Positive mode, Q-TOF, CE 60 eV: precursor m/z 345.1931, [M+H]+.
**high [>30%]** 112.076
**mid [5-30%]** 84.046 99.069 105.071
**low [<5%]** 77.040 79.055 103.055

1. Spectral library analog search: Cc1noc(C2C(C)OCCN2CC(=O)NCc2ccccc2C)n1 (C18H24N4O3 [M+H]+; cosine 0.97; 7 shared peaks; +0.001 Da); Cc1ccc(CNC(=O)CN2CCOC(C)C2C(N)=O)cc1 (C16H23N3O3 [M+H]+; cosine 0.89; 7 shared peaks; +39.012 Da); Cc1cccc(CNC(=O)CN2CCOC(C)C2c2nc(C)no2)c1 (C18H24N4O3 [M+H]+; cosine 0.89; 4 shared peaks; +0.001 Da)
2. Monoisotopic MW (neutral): 344.1848
3. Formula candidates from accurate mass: C11H30ClN6O2P (+0.5 ppm), C18H24N4O3 (+2.9 ppm), C15H28ClF3N2O (+4.6 ppm), C13H30F2N4S2 (-6.3 ppm); 42 CHNOPSFCl formulas within 10 ppm
4. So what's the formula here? C18H24N4O3
5. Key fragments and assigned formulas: 112.076 C6H10NO+, 105.071 C8H9+, 84.046 C4H6NO+, 79.055 C6H7+
6. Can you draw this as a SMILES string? Cc1ccc(CNC(=O)CN2CCOC(C)C2c2nc(C)no2)cc1
7. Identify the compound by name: 2-[(2R,3S)-2-methyl-3-(3-methyl-1,2,4-oxadiazol-5-yl)morpholin-4-yl]-N-[(4-methylphenyl)methyl]acetamide
